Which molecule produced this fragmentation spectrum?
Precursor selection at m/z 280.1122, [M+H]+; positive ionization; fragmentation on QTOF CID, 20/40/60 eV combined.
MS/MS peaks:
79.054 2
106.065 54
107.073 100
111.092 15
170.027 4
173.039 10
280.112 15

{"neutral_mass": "279.1041", "formula": "C13H17N3O2S", "rdbe": "7", "smiles": "CCCn1cnc(S(=O)(=O)Nc2cccc(C)c2)c1"}
